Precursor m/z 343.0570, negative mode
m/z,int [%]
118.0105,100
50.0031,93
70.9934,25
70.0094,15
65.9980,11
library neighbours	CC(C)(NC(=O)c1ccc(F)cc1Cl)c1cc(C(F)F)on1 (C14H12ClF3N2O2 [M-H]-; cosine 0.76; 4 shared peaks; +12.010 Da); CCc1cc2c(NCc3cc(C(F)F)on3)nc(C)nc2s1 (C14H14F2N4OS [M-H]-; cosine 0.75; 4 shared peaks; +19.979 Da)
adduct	[M-H]-
formula	C14H14F2N2O4S
precursor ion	C14H13F2N2O4S-
fragments	118.0105 C4H2F2NO-; 70.0094 C3HFN-; 65.9980 C3NO-; 50.0031 C3N-
rdbe	8
groups	sulfonamide, benzene ring
smiles	O=S(=O)(NCc1cc(C(F)F)on1)c1ccc2c(c1)CCCO2
instrument	Orbitrap ID-X
collision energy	60% (normalized)
